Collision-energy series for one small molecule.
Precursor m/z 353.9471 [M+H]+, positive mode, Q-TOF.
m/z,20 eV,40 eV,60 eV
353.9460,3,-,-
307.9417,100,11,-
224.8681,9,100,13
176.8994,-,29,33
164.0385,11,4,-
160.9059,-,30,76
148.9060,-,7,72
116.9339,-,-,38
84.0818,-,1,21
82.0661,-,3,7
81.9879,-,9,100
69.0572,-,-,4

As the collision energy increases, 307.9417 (C9H11BrNO2S2+) gives way to 81.9879 (C4H2S+) as the dominant ion.
Q: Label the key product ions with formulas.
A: 307.9417 C9H11BrNO2S2+, 224.8681 C4H2BrO2S2+, 164.0385 C5H10NO3S+, 160.9059 C4H2BrS+, 84.0818 C5H10N+, 81.9879 C4H2S+
Q: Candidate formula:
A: C10H12BrNO4S2
Q: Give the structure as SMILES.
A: CC1CCC(C(=O)O)N1S(=O)(=O)c1sccc1Br
